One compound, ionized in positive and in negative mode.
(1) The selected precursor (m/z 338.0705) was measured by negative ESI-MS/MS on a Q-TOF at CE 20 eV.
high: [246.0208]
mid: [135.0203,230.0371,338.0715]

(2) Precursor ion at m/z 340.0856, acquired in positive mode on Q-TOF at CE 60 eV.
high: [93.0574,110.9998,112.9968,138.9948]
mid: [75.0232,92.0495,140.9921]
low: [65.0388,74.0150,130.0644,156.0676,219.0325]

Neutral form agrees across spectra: 339.0778 from 338.0705 as [M-H]-, 339.0783 from 340.0856 as [M+H]+.
FORMULA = C18H14ClN3O2
FRAGMENTS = from the [M+H]+ precursor, 138.9948 C7H4ClO+, 110.9998 C6H4Cl+, 93.0574 C6H7N+, 92.0495 C6H6N+, 75.0232 C6H3+
SMILES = O=C(Nc1ncccc1OCc1ccncc1)c1ccc(Cl)cc1
